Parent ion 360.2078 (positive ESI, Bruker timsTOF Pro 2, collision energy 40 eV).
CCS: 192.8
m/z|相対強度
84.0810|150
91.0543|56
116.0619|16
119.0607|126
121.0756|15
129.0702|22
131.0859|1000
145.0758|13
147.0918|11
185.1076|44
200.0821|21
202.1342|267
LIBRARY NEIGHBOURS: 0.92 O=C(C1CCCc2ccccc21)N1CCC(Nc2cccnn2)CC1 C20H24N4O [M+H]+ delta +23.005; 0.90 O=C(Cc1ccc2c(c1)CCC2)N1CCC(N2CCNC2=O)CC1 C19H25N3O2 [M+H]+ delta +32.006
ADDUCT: [M+H]+
NEUTRAL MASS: 359.1998
CANDIDATE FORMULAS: C23H25N3O (+2.1 ppm), C14H28F3N3O4 (-7.4 ppm), C16H30N3O4P (+8.7 ppm); 37 CHNOPSFCl formulas within 10 ppm
FORMULA: C23H25N3O
DIAGNOSTIC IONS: 91.0543 = benzyl/tropylium, 84.0810 = tetrahydropyridinium (piperidine type)
GROUPS: amide; benzene ring; pyridine; piperidine
SMILES: O=C(C1CCCc2ccccc21)N1CCC(c2c[nH]c3ncccc23)CC1
